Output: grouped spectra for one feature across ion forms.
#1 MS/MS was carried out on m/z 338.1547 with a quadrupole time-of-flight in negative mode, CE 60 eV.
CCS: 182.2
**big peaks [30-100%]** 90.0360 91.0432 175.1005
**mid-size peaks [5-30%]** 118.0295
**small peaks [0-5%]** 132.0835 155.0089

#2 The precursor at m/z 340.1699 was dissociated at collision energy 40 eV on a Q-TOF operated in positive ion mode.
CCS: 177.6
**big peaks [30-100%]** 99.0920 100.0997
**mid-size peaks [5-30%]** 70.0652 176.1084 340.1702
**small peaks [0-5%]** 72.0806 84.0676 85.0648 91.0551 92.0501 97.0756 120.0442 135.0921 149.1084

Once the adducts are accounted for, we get 339.1620 from 338.1547 as [M-H]-, 339.1626 from 340.1699 as [M+H]+.
1. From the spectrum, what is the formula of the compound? C16H25N3O3S
2. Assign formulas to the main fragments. from the [M+H]+ precursor, 176.1084 C11H14NO+; 100.0997 C5H12N2+; 99.0920 C5H11N2+; 92.0501 C6H6N+; 70.0652 C4H8N+
3. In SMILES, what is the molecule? c1c(NC(=O)CC(C)C)cccc1S(=O)(=O)N1CCN(C)CC1
